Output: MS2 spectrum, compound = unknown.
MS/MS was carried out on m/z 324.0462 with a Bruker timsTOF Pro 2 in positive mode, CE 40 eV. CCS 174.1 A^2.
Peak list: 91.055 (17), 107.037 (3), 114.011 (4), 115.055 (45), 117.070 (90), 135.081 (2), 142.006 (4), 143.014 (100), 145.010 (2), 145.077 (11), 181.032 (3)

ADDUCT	[M+H]+
FORMULA	C15H14ClNO3S
NAME	N-(2-chloro-6-hydroxyphenyl)-2,3-dihydro-1H-indene-5-sulfonamide
SMILES	c12ccc(S(=O)(=O)Nc3c(O)cccc3Cl)cc1CCC2
